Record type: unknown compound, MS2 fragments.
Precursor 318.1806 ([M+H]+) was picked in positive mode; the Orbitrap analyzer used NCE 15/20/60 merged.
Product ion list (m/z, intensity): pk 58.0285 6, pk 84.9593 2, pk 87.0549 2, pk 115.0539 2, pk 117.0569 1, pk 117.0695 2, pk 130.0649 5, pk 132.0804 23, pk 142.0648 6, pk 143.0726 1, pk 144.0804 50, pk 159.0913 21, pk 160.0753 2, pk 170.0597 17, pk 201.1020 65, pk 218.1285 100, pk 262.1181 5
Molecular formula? C17H23N3O3
SMILES: CNC(=O)C(Cc1c[nH]c2ccccc12)NC(=O)OC(C)(C)C
